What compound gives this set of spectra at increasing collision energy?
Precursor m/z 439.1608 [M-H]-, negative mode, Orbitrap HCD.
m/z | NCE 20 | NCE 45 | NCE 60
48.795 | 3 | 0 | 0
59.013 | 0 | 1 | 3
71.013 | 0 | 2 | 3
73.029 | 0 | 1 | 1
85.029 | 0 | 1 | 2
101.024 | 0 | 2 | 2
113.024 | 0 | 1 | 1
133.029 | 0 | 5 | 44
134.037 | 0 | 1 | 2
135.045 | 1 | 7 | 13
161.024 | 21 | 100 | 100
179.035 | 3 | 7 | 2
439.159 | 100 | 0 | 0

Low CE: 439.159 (C21H27O10-) most intense. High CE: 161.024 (C9H5O3-) most intense.
- Identify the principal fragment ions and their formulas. 161.024 C9H5O3-; 135.045 C8H7O2-; 133.029 C8H5O2-
- Empirical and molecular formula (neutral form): C21H28O10
- How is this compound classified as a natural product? Shikimates and Phenylpropanoids; Phenylpropanoids (C6-C3)
- Compound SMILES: C(=CC(=O)OC1C(OC2CCCCC2O)OC(CO)C(O)C1O)c1ccc(O)c(O)c1
- Proposed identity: Grandidentoside
